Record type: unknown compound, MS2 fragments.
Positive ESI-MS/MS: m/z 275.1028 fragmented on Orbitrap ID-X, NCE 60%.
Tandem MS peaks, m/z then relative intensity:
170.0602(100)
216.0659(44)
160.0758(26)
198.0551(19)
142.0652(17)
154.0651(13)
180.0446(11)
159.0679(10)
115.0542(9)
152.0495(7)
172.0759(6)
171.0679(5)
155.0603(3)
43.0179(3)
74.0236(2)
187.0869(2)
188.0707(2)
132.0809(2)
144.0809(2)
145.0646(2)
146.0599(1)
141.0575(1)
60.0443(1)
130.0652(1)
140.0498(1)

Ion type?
[M+H]+
Which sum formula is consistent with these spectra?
C14H14N2O4
Compound:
2-acetylamino-3-(2-quinolon-4-yl)propionic acid
Deduced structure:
O=C(O)C(Cc1cc(=O)[nH]c2ccccc12)NC(C)=O
